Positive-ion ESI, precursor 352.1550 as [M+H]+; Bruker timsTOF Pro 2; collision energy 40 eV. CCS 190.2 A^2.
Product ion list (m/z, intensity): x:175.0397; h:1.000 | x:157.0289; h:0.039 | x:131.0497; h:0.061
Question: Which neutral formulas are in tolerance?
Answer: C16H24F3NO2S (-0.7 ppm), C18H22FNO5 (-1.4 ppm), C21H21NO4 (+1.9 ppm), C13H25N3O6S (+3.8 ppm), C10H21N7O7 (-7.2 ppm); 59 CHNOPSFCl formulas within 10 ppm
Question: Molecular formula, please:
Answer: C21H21NO4
Question: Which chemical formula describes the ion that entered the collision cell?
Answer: C21H22NO4+
Question: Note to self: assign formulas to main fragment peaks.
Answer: 175.0397 C10H7O3+, 157.0289 C10H5O2+, 131.0497 C9H7O+
Question: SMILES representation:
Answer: CC1COC(c2ccccc2)CN1Cc1ccc2oc(C(=O)O)cc2c1
